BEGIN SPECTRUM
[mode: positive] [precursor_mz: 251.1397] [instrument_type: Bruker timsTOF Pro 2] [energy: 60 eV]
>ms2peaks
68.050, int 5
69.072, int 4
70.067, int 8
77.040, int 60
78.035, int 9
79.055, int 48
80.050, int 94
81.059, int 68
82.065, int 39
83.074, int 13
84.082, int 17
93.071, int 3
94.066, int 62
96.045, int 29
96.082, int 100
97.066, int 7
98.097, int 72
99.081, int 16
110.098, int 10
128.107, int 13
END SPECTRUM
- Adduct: [M+H]+
- Empirical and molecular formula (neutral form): C13H18N2O3
- Which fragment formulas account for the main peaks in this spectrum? 98.097 C6H12N+; 96.082 C6H10N+; 94.066 C6H8N+; 81.059 C5H7N+; 80.050 C5H6N+
- Notable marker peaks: 84.082 = tetrahydropyridinium (piperidine type)
- Notes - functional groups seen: amide, alcohol, pyridine, piperidine
- Resolved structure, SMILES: O=C(COc1cccnc1)N1CCCC(O)C1C
- Identity: rac-1-[(2R,3R)-3-hydroxy-2-methylpiperidin-1-yl]-2-(pyridin-3-yloxy)ethan-1-one
